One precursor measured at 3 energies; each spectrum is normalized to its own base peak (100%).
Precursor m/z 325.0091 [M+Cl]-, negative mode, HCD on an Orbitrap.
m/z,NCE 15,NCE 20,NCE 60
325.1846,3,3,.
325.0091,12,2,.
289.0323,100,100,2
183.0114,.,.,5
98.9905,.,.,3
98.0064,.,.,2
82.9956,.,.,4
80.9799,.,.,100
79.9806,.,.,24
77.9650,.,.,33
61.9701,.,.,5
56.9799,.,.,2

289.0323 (C10H13N2O4S2-) is most intense at low collision energy but is overtaken by 80.9799 (C4HS-) at high collision energy.
Which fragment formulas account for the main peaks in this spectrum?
289.0323 C10H13N2O4S2-, 80.9799 C4HS-, 79.9806 H2NO2S-, 77.9650 NO2S-
Identify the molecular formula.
C10H14N2O4S2
Top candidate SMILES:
CC1(NC(=O)c2csc(S(N)(=O)=O)c2)CCOC1
